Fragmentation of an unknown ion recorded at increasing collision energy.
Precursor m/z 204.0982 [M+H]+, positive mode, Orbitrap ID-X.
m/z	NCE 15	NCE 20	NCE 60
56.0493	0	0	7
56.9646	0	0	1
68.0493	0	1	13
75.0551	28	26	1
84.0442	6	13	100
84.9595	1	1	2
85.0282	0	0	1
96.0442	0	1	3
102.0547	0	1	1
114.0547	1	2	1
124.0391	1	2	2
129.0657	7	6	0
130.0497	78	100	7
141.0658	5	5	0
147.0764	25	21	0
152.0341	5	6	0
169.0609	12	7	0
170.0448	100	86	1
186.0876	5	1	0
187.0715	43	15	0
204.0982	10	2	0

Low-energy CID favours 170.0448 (C7H8NO4+), whereas high-energy CID favours 84.0442 (C4H6NO+).
1. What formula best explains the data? C7H13N3O4
2. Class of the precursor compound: Carboxylic acids and derivatives / Amino acids, peptides, and analogues
3. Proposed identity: Glycyl-l-glutamine
4. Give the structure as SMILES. NCC(=O)NC(CCC(N)=O)C(=O)O
